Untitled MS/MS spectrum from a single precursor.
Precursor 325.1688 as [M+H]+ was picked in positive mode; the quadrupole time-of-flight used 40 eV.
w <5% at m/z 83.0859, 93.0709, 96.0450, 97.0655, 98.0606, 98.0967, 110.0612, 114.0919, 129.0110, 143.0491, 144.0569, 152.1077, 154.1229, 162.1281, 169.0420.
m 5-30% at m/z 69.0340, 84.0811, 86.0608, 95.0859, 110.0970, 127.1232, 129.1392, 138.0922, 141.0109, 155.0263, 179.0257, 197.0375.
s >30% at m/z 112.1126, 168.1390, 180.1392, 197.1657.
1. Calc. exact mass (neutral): 324.1605
2. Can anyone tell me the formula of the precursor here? C17H26ClN2O2+
3. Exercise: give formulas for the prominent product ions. 197.1657 C11H21N2O+; 197.0375 C10H10ClO2+; 180.1392 C11H18NO+; 168.1390 C10H18NO+; 112.1126 C7H14N+
4. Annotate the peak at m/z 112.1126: C7H14N+
5. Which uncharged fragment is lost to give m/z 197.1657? C6H5ClO
6. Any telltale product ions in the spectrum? 84.0811 = tetrahydropyridinium (piperidine type)
7. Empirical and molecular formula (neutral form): C17H25ClN2O2
8. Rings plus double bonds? 6
9. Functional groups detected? amide; primary amine; benzene ring; piperidine; aryl chloride
10. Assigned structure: CC(N)C1CCCN(C(=O)CCCOc2ccccc2Cl)C1
